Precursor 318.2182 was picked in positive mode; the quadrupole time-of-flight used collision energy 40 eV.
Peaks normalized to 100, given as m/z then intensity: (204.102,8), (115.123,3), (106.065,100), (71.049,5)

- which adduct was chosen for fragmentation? [M+H]+
- Elemental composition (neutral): C18H27N3O2
- Give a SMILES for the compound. CCN1CCN(Cc2ccc(NC(=O)C3CCCO3)cc2)CC1
